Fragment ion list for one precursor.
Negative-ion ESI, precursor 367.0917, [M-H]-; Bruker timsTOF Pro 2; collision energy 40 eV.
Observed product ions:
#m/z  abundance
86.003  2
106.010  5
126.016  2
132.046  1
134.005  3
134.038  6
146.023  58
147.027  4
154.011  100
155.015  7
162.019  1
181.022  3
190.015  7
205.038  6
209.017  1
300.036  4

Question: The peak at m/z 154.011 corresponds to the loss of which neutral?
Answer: C10H12FNO3
Question: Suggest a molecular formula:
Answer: C17H15F3N2O4
Question: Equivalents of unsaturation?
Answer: 10
Question: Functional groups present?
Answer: amide; methoxy; benzene ring; aryl fluoride
Question: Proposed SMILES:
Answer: c1(F)c(NC(=O)CNC(=O)c2cc(OC)ccc2OC)ccc(F)c1F
